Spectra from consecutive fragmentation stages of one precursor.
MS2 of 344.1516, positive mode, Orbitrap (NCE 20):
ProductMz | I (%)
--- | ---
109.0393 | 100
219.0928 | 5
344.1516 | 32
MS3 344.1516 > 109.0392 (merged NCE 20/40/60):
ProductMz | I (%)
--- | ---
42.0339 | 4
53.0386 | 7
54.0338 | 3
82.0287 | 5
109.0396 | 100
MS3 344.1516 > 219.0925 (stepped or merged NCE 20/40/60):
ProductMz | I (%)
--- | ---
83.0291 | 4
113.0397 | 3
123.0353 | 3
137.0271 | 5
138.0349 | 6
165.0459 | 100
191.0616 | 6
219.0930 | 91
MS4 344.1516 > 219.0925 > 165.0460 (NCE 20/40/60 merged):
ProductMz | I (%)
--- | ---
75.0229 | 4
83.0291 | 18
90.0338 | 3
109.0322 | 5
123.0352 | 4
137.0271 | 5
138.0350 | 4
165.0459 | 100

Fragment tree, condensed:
C17H19FN5O2+ -(C12H14FN3O)-> C5H5N2O+
C17H19FN5O2+ -(C5H7N3O)-> C12H12FN2O+ -(C4H6)-> C8H6FN2O+
How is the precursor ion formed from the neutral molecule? [M+H]+. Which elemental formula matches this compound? C17H18FN5O2. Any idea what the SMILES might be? Cn1cc(C(=O)NC2CCN(c3nc4c(F)cccc4o3)CC2)cn1.
